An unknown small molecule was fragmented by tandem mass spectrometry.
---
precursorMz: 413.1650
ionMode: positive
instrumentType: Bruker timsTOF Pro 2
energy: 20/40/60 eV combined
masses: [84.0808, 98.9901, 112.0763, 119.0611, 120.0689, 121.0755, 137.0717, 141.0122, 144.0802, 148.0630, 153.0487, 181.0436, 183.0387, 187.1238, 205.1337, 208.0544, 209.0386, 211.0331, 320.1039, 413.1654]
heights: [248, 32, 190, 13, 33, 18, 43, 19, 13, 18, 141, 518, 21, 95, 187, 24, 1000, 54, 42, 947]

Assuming [M+H]+, what neutral mass results? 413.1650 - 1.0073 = 412.1577 Da.
155 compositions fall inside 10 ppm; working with C21H24N4O3S (+2.0 ppm; RDBE 12).
So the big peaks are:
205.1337 C12H17N2O+, loss of C9H8N2O2S
181.0436 C8H9N2OS+, loss of C13H16N2O2
153.0487 C7H9N2S+, loss of C14H16N2O3
112.0763 C6H10NO+, loss of C15H15N3O2S
84.0808 C5H10N+, loss of C16H15N3O3S; tetrahydropyridinium (piperidine type)
Identity: 1-{2-[2-(2-oxopyrrolidin-1-yl)-1,3-thiazol-4-yl]acetyl}-N-phenylpiperidine-3-carboxamide, C21H24N4O3S, structure C1(C(=O)Nc2ccccc2)CCCN(C(=O)Cc2csc(N3CCCC3=O)n2)C1.
